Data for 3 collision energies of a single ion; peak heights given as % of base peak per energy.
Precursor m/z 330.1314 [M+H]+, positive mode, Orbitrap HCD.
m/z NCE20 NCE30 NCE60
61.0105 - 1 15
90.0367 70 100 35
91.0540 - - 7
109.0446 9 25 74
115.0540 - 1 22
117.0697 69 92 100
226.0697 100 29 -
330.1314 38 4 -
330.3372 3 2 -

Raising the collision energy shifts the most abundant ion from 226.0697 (C11H13FNOS+) to 117.0697 (C9H9+).
Fragments: 226.0697 C11H13FNOS+; 117.0697 C9H9+; 115.0540 C9H7+; 109.0446 C7H6F+; 90.0367 C3H8NS+; 61.0105 C2H5S+
Formula: C19H20FNOS
Smiles: O=C(Cc1ccc(F)cc1)N1CCSC(c2ccccc2)CC1
